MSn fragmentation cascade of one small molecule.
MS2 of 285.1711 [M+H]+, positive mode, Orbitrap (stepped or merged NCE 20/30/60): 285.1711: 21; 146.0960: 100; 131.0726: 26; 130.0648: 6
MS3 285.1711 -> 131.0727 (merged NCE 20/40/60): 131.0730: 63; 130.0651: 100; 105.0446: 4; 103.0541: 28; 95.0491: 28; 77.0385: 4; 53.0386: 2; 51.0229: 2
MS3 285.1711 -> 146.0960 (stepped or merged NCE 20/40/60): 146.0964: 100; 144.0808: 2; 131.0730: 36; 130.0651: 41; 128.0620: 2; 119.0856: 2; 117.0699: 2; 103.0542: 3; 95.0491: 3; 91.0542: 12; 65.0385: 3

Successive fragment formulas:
C16H21N4O+ -(C7H12N3O)-> C9H9N+
C16H21N4O+ -(C6H9N3O)-> C10H12N+
1. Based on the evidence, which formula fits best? C16H20N4O
2. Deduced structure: Cc1ccc2c(c1)N(Cc1nnc3n1CCOCC3)CC2
